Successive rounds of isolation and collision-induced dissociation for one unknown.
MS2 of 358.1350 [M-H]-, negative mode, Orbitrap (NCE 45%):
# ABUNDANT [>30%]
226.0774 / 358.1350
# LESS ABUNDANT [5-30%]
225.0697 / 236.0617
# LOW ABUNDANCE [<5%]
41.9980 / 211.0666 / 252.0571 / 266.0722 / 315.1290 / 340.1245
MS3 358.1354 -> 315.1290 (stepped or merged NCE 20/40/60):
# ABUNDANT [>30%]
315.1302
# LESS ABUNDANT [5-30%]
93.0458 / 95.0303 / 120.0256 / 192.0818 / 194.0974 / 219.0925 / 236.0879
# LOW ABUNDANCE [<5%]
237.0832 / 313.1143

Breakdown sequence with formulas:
C22H17FN3O- -(CHNO)-> C21H16FN2-
{"formula": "C22H18FN3O", "smiles": "O=C(CCc1ccccc1)Nc1c(-c2ccc(F)cc2)nc2ccccn12"}
